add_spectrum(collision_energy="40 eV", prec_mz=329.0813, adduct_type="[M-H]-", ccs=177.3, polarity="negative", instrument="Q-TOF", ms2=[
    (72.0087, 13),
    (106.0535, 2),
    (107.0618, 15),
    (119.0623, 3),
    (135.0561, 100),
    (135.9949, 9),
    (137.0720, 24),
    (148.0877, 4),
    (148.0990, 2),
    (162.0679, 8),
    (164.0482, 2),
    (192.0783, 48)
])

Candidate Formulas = C16H15ClN4O2 (+0.7 ppm), C8H13F3N6O5 (-4.2 ppm), C10H17ClF2N4O4 (-6.2 ppm); 82 CHNOPSFCl formulas within 10 ppm
Formula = C16H15ClN4O2
Fragments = 192.0783 C9H10N3O2-; 162.0679 C8H8N3O-; 148.0877 C8H10N3-; 137.0720 C7H9N2O-; 135.9949 C7H3ClN-; 135.0561 C7H7N2O-; 107.0618 C6H7N2-
Smiles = N#Cc1ccc(Cl)c(C(=O)NCC2CCOC2c2cn[nH]c2)c1
